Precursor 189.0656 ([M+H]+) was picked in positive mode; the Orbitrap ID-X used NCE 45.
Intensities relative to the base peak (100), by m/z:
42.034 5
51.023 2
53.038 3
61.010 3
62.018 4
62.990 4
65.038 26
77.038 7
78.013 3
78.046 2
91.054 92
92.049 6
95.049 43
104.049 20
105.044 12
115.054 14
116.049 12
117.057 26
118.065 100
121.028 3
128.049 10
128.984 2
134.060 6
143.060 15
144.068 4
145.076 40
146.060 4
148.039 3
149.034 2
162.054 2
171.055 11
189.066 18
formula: C10H8N2O2
name: 4-(1H-Pyrazol-1-yl)benzoic acid
smiles: O=C(O)c1ccc(-n2cccn2)cc1
